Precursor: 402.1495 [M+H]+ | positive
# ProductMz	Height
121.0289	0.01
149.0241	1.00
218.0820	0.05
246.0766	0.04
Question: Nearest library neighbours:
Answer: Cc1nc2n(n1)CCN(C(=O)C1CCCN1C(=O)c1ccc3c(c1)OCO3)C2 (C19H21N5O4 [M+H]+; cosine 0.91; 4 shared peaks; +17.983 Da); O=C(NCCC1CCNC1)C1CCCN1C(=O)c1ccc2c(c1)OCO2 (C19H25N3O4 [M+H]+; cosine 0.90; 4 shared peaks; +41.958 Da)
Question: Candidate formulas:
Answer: C13H20F5N7S (+0.3 ppm), C18H17F2N7O2 (+2.6 ppm), C20H23N3O4S (+3.2 ppm), C13H26ClFN5O4P (+6.8 ppm), C13H28N3O7PS (+9.1 ppm); 136 CHNOPSFCl formulas within 10 ppm
Question: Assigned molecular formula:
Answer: C20H23N3O4S
Question: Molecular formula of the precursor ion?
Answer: C20H24N3O4S+
Question: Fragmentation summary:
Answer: 246.0766 C13H12NO4+; 218.0820 C12H12NO3+; 149.0241 C8H5O3+
Question: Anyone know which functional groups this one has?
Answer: amide; benzene ring; pyrrolidine; thiazole
Question: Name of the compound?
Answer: 1-(1,3-dioxaindane-5-carbonyl)-N-(4-tert-butyl-1,3-thiazol-2-yl)pyrrolidine-2-carboxamide
Question: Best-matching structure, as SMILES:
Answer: CC(C)(C)c1csc(NC(=O)C2CCCN2C(=O)c2ccc3c(c2)OCO3)n1
Question: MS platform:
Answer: Bruker timsTOF Pro 2
Question: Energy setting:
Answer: 40 eV
Question: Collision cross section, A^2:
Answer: 201.3
